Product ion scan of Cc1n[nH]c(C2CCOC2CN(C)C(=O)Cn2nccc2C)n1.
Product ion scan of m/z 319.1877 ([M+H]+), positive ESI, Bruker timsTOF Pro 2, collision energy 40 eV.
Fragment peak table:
# MZ | intensity | Ion
95.061 | 0.28 | C5H7N2+
96.058 | 0.04 | 
110.072 | 0.03 | C5H8N3+
122.072 | 0.08 | C6H8N3+
123.056 | 0.06 | C6H7N2O+
124.088 | 0.24 | C6H10N3+
136.088 | 0.25 | C7H10N3+
138.103 | 0.16 | C7H12N3+
148.088 | 0.07 | C8H10N3+
154.098 | 0.03 | C7H12N3O+
166.098 | 1.00 | C8H12N3O+
197.141 | 0.05 | C9H17N4O+
